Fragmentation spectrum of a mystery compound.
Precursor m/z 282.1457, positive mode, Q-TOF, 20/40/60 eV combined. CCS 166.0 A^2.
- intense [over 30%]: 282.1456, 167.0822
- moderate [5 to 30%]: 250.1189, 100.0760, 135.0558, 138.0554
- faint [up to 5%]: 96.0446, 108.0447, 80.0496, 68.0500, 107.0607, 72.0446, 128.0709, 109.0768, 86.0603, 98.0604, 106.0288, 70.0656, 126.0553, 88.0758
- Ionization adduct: [M+H]+
- Chemical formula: C13H19N3O4
- Candidate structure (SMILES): COC(=O)c1c(C)nn(CC(=O)N2CCOCC2)c1C
- Name: methyl 3,5-dimethyl-1-[2-(morpholin-4-yl)-2-oxoethyl]-1H-pyrazole-4-carboxylate
